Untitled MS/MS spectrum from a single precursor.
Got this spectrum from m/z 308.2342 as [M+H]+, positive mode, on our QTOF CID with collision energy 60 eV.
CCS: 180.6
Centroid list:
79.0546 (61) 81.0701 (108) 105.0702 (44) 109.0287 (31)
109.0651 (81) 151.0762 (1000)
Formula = C17H29N3O2
Groups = amide, tertiary amine, piperazine, furan
Smiles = Cc1oc(C(C)C)cc1C(=O)NCCCN1CCN(C)CC1
Name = 2-methyl-N-[3-(4-methylpiperazin-1-yl)propyl]-5-(propan-2-yl)furan-3-carboxamide
